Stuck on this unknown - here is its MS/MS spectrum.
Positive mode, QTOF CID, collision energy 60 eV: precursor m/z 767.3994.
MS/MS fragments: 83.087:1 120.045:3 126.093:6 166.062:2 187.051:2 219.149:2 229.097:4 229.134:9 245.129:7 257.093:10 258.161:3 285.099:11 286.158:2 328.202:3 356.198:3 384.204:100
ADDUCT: [2M+H]+
FORMULA: C20H25N5O3
SMILES: CC1CCN(C(=O)c2ccc(NC(=O)c3cn(C4CCOC4)nn3)cc2)CC1
